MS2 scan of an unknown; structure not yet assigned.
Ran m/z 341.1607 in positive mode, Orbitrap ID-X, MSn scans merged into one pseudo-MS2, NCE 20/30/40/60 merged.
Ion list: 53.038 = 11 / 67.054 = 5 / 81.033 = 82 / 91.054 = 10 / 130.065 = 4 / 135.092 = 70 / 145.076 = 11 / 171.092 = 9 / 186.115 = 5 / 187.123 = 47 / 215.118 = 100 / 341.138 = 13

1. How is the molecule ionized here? [M+H]+
2. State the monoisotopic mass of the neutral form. 340.1535
3. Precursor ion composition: C18H21N4O3+
4. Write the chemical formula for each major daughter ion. 215.118 C13H15N2O+; 145.076 C9H9N2+; 135.092 C8H11N2+; 81.033 C5H5O+; 53.038 C4H5+
5. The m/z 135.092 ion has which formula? C8H11N2+
6. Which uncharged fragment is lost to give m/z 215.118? C5H6N2O2
7. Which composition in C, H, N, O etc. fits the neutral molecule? C18H20N4O3
8. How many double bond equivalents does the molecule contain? 11
9. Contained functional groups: amide, furan, pyrazole
10. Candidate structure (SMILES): Cc1cc(C(=O)N(Cc2cc(C3CC3)n(C)n2)Cc2ccco2)no1
